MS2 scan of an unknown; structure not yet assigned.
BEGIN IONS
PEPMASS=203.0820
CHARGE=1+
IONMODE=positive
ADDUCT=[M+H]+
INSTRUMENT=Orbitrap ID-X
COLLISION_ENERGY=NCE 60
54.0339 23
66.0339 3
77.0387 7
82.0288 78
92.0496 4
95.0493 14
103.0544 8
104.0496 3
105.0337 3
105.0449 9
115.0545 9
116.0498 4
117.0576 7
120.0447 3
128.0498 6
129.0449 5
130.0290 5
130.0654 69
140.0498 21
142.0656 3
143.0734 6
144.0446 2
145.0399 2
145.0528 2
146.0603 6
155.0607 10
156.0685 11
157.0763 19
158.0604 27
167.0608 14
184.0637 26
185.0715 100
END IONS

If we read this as [M+H]+, the neutral should be 203.0820 - 1.0073 = 202.0747 Da.
Exam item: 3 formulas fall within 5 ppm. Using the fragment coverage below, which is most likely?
C6H13F3N2S -2.1 ppm, 0%
C11H10N2O2 +2.5 ppm, 97%
C8H11FN2O3 -3.2 ppm, 25%
Result: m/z 144.0446 explained (C9H6NO+, C11H10N2O2); not explained (C8H11FN2O3).
In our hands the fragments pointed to C11H10N2O2: +2.5 ppm, RDBE 8.
Taking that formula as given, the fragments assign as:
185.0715 C11H9N2O+, loss of water (H2O)
184.0637 C11H8N2O+, loss of H3O
167.0608 C11H7N2+, loss of two waters (H4O2)
158.0604 C10H8NO+, loss of CH3NO
157.0763 C10H9N2+, loss of CH2O2
Fragment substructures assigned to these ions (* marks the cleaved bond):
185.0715 *C1CCn2c1nc1ccccc1c2=O
184.0637 *C1CCn2c1nc1ccccc1c2=O
Spectrum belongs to Vasicinone (C11H10N2O2); structure given as O=c1c2ccccc2nc2n1CCC2O.
Biosynthetic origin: Alkaloids; Anthranilic acid alkaloids
